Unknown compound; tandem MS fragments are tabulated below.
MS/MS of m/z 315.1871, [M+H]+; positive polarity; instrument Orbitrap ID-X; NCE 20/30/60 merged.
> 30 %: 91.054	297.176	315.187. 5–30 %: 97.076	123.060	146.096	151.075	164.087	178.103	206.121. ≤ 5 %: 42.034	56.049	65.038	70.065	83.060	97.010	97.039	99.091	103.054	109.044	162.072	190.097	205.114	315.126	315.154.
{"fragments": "297.176 C19H22FN2+, 206.121 C12H15FN2+, 91.054 C7H7+", "formula": "C19H23FN2O", "groups": "alcohol; tertiary amine; benzene ring; piperazine; aryl fluoride", "smiles": "OC(CN1CCN(Cc2ccccc2)CC1)c1ccc(F)cc1"}
